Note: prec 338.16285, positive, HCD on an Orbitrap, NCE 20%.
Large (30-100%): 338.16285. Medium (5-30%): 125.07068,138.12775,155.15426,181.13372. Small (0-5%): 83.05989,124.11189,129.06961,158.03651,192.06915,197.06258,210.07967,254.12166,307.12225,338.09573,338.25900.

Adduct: [M+H]+
Precursor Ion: C17H25ClN3O2+
Fragments: 181.13372 C10H17N2O+; 155.15426 C9H19N2+; 138.12775 C9H16N+
Formula: C17H24ClN3O2
Rdbe: 7
Groups: methoxy; tertiary amine; urea; benzene ring; piperidine; aryl chloride
Smiles: COc1ccc(Cl)cc1NC(=O)NC1CC2CCCC(C1)N2C
